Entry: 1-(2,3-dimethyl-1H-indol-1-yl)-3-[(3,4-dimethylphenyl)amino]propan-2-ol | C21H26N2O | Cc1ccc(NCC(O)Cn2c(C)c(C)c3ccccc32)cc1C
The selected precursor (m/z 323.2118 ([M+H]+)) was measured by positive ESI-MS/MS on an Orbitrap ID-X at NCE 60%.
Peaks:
mass/charge Abundance %  Annotation
-----------------------------------
   184.1121           6    C13H14N+
   169.0887          11    C12H11N+
   168.0809           7    C12H10N+
   160.1120          80    C11H14N+
   158.0963         100    C11H12N+
   146.0963           4    C10H12N+
   145.0885          28    C10H11N+
   144.0806           8    C10H10N+
   143.0728           7     C10H9N+
   134.0963          65     C9H12N+
   132.0806           9     C9H10N+
   131.0728          13      C9H9N+
   130.0649           7      C9H8N+
   118.0649          36      C8H8N+
   115.0541           2       C9H7+
   107.0848           2      C8H11+
   105.0695           2       C8H9+
    98.0961           8
    91.0539           3       C7H7+
